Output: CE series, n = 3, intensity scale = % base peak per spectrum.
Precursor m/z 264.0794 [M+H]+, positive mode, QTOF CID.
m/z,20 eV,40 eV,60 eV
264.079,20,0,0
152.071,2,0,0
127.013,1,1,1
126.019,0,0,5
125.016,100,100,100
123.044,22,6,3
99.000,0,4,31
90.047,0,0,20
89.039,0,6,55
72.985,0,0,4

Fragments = 125.016 C7H6Cl+; 123.044 C7H7O2+; 90.047 C7H6+; 89.039 C7H5+
Formula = C14H14ClNO2
Smiles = Cc1cc(C)c(C(=O)NCc2ccc(Cl)cc2)o1
Name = N-[(4-chlorophenyl)methyl]-3,5-dimethylfuran-2-carboxamide
